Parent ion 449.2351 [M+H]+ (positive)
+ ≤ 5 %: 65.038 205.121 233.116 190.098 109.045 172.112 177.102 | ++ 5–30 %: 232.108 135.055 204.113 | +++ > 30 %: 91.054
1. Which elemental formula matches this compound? C26H29FN4O2
2. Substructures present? amide; tertiary amine; benzene ring; pyrimidine; aryl fluoride
3. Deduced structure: CC(C)c1nc2c(c(=O)n1CC(=O)NCc1ccc(F)cc1)CCN(Cc1ccccc1)C2
4. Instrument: Orbitrap ID-X
5. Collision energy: NCE 60
